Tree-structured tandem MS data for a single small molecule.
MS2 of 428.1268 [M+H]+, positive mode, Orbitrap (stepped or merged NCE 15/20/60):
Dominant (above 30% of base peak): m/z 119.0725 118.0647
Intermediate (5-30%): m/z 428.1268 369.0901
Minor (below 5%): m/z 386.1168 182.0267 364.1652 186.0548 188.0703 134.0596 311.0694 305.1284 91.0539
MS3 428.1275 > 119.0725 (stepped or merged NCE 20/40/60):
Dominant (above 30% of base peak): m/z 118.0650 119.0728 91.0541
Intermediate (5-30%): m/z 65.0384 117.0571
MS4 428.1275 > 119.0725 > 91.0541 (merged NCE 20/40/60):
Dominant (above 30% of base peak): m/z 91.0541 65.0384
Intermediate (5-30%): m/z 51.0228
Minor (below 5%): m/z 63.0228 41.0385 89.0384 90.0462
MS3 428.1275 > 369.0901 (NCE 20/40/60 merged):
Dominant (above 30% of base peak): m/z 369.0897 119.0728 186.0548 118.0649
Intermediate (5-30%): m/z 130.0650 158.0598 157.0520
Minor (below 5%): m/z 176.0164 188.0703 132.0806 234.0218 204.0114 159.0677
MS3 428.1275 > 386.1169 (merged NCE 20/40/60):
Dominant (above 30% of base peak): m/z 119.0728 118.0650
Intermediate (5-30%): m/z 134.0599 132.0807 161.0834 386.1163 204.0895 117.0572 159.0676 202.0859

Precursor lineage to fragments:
C21H22N3O5S+ -(C13H13N2O5S)-> C8H9N+ -(CH2N)-> C7H7+
C21H22N3O5S+ -(C2H5NO)-> C19H17N2O4S+
C21H22N3O5S+ -(C2H2O)-> C19H20N3O4S+
Formula: C21H21N3O5S
Compound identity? N-{4-[3-(2,3-DIHYDRO-1H-INDOLE-1-SULFONYL)-4-METHOXYPHENYL]-3-METHYL-1,2-OXAZOL-5-YL}ACETAMIDE
Predicted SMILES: COc1ccc(-c2c(C)noc2NC(C)=O)cc1S(=O)(=O)N1CCc2ccccc21
